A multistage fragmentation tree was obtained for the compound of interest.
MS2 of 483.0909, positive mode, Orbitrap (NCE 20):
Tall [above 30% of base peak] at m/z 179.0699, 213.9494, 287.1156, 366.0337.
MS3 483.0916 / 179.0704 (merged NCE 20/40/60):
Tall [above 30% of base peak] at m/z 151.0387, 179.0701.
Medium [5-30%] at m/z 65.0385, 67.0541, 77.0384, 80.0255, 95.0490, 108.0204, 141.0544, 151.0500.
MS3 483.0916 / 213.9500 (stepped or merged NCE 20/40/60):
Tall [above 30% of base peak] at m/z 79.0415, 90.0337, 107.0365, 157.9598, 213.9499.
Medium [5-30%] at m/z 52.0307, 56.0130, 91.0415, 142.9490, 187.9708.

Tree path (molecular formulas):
C24H24BrN2O4+, minus C17H19NO2 gives C7H5BrNO2+
Question: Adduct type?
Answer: [M+H]+
Question: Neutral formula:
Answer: C24H23BrN2O4
Question: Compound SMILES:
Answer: CCOc1ccc(C(CNC(=O)c2ccc(Br)o2)c2c[nH]c3ccccc23)cc1OC
